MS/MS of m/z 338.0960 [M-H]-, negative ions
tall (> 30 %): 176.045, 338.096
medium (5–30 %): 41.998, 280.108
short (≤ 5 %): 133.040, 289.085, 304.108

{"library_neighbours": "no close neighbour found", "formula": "C18H17N3O2S", "fragments": "133.040 C7H5N2O-; 41.998 CNO-", "diagnostic_ions": "41.998 = cyanate", "rdbe": "12", "smiles": "Cc1ccc(-c2nc(NC(=O)c3ccc(=O)n(C)c3)sc2C)cc1", "instrument": "Orbitrap ID-X", "collision_energy": "stepped or merged NCE 20/45/60"}
